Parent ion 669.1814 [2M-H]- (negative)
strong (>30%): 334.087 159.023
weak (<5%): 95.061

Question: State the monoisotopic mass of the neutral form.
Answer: 335.0940
Question: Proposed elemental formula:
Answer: C15H17N3O4S
Question: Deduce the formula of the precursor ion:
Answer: C30H33N6O8S2-
Question: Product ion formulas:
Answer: 159.023 C5H7N2O2S-; 95.061 C5H7N2-
Question: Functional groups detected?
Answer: carboxylic acid, sulfonamide, benzene ring, pyrazole
Question: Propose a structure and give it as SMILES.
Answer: C(=O)(O)C1Cc2ccccc2CN1S(=O)(=O)c1cn(C)nc1C
Question: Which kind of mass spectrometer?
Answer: Bruker timsTOF Pro 2
Question: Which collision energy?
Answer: 40 eV
Question: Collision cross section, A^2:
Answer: 240.1
